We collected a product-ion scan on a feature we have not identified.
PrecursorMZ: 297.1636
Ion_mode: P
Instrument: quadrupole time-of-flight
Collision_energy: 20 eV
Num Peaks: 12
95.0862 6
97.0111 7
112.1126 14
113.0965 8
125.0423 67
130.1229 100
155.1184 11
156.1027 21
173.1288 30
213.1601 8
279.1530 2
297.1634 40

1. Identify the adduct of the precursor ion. [M+H]+
2. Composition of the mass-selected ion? C15H25N2O2S+
3. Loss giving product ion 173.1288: C7H8S
4. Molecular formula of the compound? C15H24N2O2S
5. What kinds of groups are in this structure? alcohol; urea; pyrrolidine; thiophene
6. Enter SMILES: CCC(NC(=O)N1CCCC1(CC)CO)c1cccs1
